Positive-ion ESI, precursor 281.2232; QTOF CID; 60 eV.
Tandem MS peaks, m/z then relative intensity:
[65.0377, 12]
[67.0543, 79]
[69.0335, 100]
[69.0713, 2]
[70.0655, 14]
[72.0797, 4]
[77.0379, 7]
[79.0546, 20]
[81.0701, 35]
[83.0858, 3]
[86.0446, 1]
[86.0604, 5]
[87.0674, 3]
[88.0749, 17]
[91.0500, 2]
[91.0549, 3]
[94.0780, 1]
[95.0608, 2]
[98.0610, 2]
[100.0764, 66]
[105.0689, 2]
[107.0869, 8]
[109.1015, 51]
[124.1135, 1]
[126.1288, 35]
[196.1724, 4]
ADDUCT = [M+H]+
FORMULA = C16H28N2O2
GROUPS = amide, tertiary amine, morpholine
SMILES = O=C(NCC1(CN2CCOCC2)CCCCC1)C1CC1
NAME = N-({1-[(morpholin-4-yl)methyl]cyclohexyl}methyl)cyclopropanecarboxamide
